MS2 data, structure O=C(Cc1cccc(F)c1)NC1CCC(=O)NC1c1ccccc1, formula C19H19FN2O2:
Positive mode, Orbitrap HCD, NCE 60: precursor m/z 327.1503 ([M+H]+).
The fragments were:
55.0176:0.380
82.0522:0.078
91.0539:1.000
109.0445:0.825
115.0539:0.080
120.0804:0.173
129.0696:0.340
131.0852:0.101
132.0805:0.320
146.0963:0.162
173.1073:0.088
174.0913:0.451
